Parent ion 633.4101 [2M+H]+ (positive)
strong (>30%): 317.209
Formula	C16H24N6O
Instrument	Bruker timsTOF Pro 2
Collision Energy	20 eV
Ccs	250.8
